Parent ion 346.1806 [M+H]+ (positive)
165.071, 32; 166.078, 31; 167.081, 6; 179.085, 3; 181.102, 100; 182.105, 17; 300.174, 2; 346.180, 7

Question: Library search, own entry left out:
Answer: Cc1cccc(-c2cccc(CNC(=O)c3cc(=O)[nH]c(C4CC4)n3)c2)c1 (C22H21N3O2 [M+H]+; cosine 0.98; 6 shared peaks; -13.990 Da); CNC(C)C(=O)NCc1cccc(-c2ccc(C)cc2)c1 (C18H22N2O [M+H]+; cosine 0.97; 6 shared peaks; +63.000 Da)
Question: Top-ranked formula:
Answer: C23H23NO2
Question: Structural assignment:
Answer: Cc1ccc(-c2cccc(CNC(Cc3ccccc3)C(=O)O)c2)cc1
Question: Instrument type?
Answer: Bruker timsTOF Pro 2
Question: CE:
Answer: 20/40/60 eV combined
Question: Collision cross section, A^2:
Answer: 186.4
